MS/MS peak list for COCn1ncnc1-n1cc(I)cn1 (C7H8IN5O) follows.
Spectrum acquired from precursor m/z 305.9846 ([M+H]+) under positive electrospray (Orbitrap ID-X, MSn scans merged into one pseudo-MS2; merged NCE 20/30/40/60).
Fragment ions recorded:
> 30 %:
45.0334 273.9594 275.9751
5–30 %:
305.9865 149.0694 55.0290 122.0586
≤ 5 %:
148.0617 219.9370 42.0339
